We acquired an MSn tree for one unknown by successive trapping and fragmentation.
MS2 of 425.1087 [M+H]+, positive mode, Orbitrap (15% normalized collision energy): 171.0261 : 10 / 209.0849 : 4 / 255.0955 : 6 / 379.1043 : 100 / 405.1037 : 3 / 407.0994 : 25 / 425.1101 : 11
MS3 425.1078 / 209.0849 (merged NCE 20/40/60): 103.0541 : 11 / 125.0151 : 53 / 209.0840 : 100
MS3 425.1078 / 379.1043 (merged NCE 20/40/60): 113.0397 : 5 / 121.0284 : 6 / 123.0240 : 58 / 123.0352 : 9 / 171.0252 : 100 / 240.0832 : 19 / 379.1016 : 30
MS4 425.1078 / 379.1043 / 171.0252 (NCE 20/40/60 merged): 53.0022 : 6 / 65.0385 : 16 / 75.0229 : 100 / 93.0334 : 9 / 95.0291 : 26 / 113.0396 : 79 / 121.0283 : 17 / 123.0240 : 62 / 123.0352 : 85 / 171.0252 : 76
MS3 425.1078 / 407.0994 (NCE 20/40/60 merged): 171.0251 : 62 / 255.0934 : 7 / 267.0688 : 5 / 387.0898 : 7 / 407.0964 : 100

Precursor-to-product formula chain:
C20H20ClF2N2O4+, minus CH2O2 gives C19H18ClF2N2O2+, minus C11H13ClN2 gives C8H5F2O2+
C20H20ClF2N2O4+, minus H2O gives C20H18ClF2N2O3+
- What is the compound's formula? C20H19ClF2N2O4
- Tentative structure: O=C(c1ccccc1OC(F)F)N1CCN(C(=O)C(O)c2ccccc2Cl)CC1
